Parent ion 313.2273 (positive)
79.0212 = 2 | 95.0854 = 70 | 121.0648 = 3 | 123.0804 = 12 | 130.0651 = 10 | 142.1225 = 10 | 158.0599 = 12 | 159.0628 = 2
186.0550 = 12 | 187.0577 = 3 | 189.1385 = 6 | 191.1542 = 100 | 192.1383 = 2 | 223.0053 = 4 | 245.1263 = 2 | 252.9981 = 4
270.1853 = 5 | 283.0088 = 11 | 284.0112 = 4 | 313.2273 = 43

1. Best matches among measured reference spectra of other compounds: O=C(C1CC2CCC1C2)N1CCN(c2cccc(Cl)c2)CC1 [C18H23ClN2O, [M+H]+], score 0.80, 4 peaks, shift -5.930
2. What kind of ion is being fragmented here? [M+H]+
3. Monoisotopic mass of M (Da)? 312.2202
4. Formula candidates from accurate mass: C20H28N2O (-0.4 ppm), C10H26F2N8O (+0.8 ppm), C12H30ClFN6 (-1.4 ppm), C15H28F4N2 (+3.7 ppm), C17H29FN2O2 (-4.1 ppm); 6 CHNOPSFCl formulas within 5 ppm
5. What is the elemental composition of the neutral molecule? C20H28N2O
6. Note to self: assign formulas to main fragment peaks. 270.1853 C18H24NO+, 191.1542 C12H19N2+, 189.1385 C12H17N2+, 130.0651 C9H8N+, 123.0804 C8H11O+, 121.0648 C8H9O+, 95.0854 C7H11+
7. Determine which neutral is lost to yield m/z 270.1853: C2H5N
8. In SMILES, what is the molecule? Cc1cccc(N2CCN(C(=O)C3CC4CCC3C4)CC2)c1C
9. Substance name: 1-(bicyclo[2.2.1]hept-2-ylcarbonyl)-4-(2,3-dimethylphenyl)piperazine
10. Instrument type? Orbitrap ID-X
11. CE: NCE 30
